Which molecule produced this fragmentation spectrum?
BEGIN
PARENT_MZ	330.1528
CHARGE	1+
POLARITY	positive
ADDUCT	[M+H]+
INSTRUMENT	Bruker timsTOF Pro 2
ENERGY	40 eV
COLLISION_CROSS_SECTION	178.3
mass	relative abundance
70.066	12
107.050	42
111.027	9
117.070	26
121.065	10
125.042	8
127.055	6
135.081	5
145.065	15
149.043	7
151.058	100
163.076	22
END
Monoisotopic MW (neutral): 329.1449. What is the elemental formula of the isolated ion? C19H24NO2S+. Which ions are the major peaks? 163.076 C10H11O2+, 151.058 C9H11S+, 145.065 C10H9O+, 121.065 C8H9O+, 117.070 C9H9+, 111.027 C6H7S+, 107.050 C7H7O+, 70.066 C4H8N+. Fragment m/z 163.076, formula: C10H11O2+. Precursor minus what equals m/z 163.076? C9H13NS. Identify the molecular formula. C19H23NO2S. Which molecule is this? 4-(4-hydroxyphenyl)-1-[2-(5-methylthiophen-2-yl)pyrrolidin-1-yl]butan-1-one. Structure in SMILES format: Cc1ccc(C2CCCN2C(=O)CCCc2ccc(O)cc2)s1.
